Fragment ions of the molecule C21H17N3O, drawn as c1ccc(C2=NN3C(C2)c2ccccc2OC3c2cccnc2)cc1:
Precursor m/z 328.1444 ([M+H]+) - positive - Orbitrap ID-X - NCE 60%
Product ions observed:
M/Z: 78.033,79.041,80.049,91.054,92.049,103.054,104.049,105.044,198.091,207.080,222.091,247.087
Height: 19,22,9,50,14,7,26,22,7,100,17,9
ion: C5H4N+,C5H5N+,C5H6N+,C7H7+,C6H6N+,C8H7+,C7H6N+,C6H5N2+,C13H12NO+,C15H11O+,C15H12NO+,C16H11N2O+
